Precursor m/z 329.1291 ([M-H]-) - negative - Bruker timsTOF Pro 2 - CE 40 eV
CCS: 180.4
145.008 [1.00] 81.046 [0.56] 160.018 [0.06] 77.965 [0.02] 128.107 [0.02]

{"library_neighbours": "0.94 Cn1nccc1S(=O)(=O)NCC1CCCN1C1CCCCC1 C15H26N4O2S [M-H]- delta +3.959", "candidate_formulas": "C13H22N4O4S (+0.6 ppm), C15H23ClF4O (-3.0 ppm), C15H23ClN2O4 (+5.3 ppm), C13H25ClF2N2OS (+5.9 ppm), C10H24Cl2N6O2 (+7.9 ppm); 58 CHNOPSFCl formulas within 10 ppm", "formula": "C13H22N4O4S", "fragments": "160.018 C4H6N3O2S-; 145.008 C4H5N2O2S-; 81.046 C4H5N2-", "smiles": "Cn1cc(S(=O)(=O)NCC(=O)NCC2(O)CCCCC2)cn1"}
